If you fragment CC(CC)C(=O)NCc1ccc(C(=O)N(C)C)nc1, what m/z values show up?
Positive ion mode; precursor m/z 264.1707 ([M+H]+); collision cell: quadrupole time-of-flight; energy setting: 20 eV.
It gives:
**MAJOR [30-100%]** 191.1184 [C11H15N2O+] / 264.1712 [C14H22N3O2+]
**MODERATE [5-30%]** 209.1292 / 219.1133 [C12H15N2O2+]
**MINOR [0-5%]** 108.0448 [C6H6NO+]
